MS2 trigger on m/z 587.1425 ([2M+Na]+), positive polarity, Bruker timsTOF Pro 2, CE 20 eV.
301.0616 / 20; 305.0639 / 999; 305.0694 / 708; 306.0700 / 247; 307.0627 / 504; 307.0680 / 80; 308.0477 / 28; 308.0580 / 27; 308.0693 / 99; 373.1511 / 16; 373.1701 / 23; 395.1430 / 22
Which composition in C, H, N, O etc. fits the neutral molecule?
C13H15ClN2O3
Double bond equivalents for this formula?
7
